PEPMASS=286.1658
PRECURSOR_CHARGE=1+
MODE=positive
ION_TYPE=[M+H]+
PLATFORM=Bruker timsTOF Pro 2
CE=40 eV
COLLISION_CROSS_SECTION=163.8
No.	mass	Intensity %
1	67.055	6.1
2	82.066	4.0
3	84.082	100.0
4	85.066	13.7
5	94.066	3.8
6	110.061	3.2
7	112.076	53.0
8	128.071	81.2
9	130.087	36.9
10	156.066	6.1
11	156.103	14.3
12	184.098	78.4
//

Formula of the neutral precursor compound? C14H23NO5
Candidate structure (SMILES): O=C(O)C1CCCN(C(=O)CCOCC2CCCO2)C1
